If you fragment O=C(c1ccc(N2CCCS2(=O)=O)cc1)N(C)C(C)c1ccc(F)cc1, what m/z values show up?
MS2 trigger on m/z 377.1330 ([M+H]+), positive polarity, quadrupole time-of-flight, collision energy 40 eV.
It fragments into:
77.040 29
103.055 214
106.066 333
123.061 711
132.045 125
132.082 25
163.088 169
224.038 999
255.081 437
